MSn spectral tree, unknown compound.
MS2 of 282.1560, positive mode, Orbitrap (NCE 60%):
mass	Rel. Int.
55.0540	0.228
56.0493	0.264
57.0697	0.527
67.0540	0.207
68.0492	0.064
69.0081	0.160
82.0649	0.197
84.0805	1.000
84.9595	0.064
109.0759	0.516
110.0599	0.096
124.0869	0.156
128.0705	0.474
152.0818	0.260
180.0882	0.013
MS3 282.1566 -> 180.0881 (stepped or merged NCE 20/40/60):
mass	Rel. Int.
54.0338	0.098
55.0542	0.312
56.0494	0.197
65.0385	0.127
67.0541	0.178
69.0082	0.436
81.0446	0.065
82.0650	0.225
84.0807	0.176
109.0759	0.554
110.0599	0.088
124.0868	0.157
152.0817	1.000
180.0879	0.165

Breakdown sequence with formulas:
C12H20N5O3+ -(C5H10O2)-> C7H10N5O+
1. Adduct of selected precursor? [M+H]+
2. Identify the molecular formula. C12H19N5O3
3. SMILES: CC(C)(C)n1nnc(C(=O)N2CCCCC2C(=O)O)n1
